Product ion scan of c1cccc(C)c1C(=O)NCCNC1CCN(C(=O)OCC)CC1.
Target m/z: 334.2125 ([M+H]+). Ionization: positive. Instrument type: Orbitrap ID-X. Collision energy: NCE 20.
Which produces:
| m/z (Th) | Height |
| ---: | ---: |
| 334.2128 | 48 |
| 317.1862 | 3 |
| 251.1396 | 3 |
| 199.1443 | 3 |
| 162.0915 | 100 |
| 156.1020 | 4 |
| 128.0707 | 3 |
| 119.0493 | 8 |
